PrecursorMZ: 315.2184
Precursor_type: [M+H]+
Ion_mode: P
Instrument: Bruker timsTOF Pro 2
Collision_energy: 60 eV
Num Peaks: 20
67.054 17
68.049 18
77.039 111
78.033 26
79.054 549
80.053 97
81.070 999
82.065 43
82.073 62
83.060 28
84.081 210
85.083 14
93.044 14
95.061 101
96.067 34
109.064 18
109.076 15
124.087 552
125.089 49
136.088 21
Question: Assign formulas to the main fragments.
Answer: 124.087 C6H10N3+; 81.070 C6H9+; 79.054 C6H7+
Question: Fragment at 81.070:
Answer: C6H9+
Question: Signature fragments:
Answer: 84.081 = tetrahydropyridinium (piperidine type)
Question: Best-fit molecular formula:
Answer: C18H26N4O
Question: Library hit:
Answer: N-[1-(cyclohex-3-ene-1-carbonyl)piperidin-4-yl]-N,6-dimethylpyridazin-3-amine
Question: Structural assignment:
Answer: Cc1ccc(N(C)C2CCN(C(=O)C3CC=CCC3)CC2)nn1
